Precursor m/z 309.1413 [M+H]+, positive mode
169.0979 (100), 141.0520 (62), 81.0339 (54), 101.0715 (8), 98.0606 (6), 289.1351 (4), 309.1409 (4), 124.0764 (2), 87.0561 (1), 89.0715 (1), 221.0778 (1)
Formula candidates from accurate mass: C9H18F2N8S (-1.0 ppm), C16H18F2N2O2 (+1.3 ppm), C11H21F5N2S (-1.7 ppm), C11H18F6N2O (+5.5 ppm); 33 CHNOPSFCl formulas within 10 ppm. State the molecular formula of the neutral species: C16H18F2N2O2. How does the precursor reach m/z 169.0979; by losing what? C8H6F2. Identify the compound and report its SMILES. c1cc(F)c(F)cc1C(C)N(C)CC(=O)NCc1ccco1. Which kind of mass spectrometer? Bruker timsTOF Pro 2. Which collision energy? 20 eV. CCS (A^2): 170.7.
